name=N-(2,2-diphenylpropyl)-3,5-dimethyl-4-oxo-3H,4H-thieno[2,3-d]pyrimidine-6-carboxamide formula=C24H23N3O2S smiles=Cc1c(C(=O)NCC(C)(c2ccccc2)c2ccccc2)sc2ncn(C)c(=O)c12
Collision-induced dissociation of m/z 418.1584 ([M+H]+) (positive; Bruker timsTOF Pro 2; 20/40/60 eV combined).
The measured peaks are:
91.0554(33) | 115.0553(9) = C9H7+ | 117.0710(18) = C9H9+ | 138.0017(3) | 167.0864(4) = C13H11+ | 179.0283(8) = C8H7N2OS+ | 181.0442(3) = C8H9N2OS+ | 195.1177(19) = C15H15+ | 207.0231(100) | 224.0500(12) | 418.1602(53) = C24H24N3O2S+
CCS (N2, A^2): 201.2
